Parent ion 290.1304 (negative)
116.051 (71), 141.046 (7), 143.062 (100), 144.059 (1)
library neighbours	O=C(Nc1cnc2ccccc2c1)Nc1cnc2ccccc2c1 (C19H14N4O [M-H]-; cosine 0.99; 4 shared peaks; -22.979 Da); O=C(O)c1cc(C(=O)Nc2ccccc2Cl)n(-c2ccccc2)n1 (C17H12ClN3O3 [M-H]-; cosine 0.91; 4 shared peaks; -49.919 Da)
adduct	[M-H]-
neutral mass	291.1372
candidate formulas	C12H22ClF4N (0.0 ppm), C18H17N3O (+1.8 ppm), C10H18F5N3O (+2.3 ppm), C7H20ClF2N7O (-3.1 ppm), C17H22ClNO (-4.5 ppm); 21 CHNOPSFCl formulas within 10 ppm
formula	C18H17N3O
groups	amide, benzene ring, pyridine
smiles	O=C(CCCc1ccccn1)Nc1cnc2ccccc2c1
instrument	Bruker timsTOF Pro 2
collision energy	60 eV
ccs	174.8
